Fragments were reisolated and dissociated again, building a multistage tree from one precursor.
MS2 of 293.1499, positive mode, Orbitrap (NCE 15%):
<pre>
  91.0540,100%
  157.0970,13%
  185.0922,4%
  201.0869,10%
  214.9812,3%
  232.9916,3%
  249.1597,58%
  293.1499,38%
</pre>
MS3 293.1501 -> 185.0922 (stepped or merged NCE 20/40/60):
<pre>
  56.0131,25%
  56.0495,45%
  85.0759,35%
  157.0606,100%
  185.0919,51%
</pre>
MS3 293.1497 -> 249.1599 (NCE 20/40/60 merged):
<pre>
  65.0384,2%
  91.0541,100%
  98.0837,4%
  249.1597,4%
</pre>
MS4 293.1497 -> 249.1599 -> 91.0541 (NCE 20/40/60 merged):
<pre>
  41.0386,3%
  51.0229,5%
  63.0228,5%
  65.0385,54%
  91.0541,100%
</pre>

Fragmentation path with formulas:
C15H21N2O4+ -(C7H8O)-> C8H13N2O3+
C15H21N2O4+ -(CO2)-> C14H21N2O2+ -(C7H14N2O2)-> C7H7+
- What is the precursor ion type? [M+H]+
- What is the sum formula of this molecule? C15H20N2O4
- Structure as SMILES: O=C(O)CN1CCCN(C(=O)OCc2ccccc2)CC1
